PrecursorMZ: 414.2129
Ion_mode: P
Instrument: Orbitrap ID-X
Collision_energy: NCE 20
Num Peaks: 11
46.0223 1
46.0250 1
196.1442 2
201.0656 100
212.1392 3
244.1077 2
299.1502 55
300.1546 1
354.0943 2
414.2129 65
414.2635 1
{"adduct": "[M+H]+", "formula": "C21H27N5O4", "smiles": "Cc1c[nH]c(=O)n1-c1ccc(C(=O)N2CCN(CC(=O)N3CCOCC3)CC2)cc1"}
